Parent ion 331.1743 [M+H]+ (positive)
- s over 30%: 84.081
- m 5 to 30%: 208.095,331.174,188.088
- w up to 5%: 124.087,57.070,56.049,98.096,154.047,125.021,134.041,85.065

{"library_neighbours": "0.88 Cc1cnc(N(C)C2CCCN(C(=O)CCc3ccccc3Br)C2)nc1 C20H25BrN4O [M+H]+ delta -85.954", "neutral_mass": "330.1667", "candidate_formulas": "C15H21F3N4O (+0.8 ppm), C10H19FN10O2 (-1.9 ppm), C11H28FN4O2PS (+4.7 ppm); 23 CHNOPSFCl formulas within 5 ppm", "formula": "C15H21F3N4O", "fragments": "208.095 C9H13F3NO+, 188.088 C9H12F2NO+, 124.087 C6H10N3+, 84.081 C5H10N+, 57.070 C4H9+", "groups": "amide; piperidine; pyrimidine; trifluoromethyl", "smiles": "Cc1cnc(N(C)C2CCCN(C(=O)CCC(F)(F)F)C2)nc1", "instrument": "Orbitrap ID-X", "collision_energy": "NCE 45%"}
